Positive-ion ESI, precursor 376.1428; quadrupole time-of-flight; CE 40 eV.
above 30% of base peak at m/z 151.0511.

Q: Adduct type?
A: [M+H]+
Q: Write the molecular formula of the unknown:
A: C19H22ClN3O3
Q: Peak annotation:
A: 151.0511 C7H7N2O2+
Q: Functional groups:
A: amide, benzene ring, morpholine, pyrazole, aryl chloride
Q: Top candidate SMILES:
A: C1CCn2nc(C(=O)N3CC(c4ccccc4Cl)OCC3(C)C)cc2O1
Q: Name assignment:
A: 2-(2-chlorophenyl)-5,5-dimethyl-4-{5H,6H,7H-pyrazolo[3,2-b][1,3]oxazine-2-carbonyl}morpholine
